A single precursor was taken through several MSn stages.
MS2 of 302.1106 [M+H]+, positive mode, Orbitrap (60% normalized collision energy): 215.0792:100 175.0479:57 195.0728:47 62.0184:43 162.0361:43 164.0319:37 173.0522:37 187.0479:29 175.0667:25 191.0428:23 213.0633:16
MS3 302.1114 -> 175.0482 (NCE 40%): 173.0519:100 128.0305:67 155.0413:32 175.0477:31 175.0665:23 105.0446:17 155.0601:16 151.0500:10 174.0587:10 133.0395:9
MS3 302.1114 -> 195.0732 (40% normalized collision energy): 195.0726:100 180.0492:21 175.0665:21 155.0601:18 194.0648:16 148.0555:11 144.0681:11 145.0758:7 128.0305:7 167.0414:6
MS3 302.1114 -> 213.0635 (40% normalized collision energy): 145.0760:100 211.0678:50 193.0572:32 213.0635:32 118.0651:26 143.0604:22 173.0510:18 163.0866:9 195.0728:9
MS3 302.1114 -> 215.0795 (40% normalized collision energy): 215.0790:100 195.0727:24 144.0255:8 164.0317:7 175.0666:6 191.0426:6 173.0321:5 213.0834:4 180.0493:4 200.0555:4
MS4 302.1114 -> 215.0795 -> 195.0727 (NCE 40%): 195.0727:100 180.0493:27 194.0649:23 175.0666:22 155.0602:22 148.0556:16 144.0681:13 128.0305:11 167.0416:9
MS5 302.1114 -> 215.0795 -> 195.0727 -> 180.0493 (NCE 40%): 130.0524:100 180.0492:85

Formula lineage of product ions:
C13H15F3N3O2+ -(C6H9NO2)-> C7H6F3N2+
C13H15F3N3O2+ -(C3H6FNO2)-> C10H9F2N2+
C13H15F3N3O2+ -(C3H7NO2)-> C10H8F3N2+
C13H15F3N3O2+ -(C3H5NO2)-> C10H10F3N2+ -(FH)-> C10H9F2N2+ -(CH3)-> C9H6F2N2+
- Based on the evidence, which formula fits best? C13H14F3N3O2
- SMILES: O=C1OCCN1C1CCN(c2cccc(C(F)(F)F)n2)C1
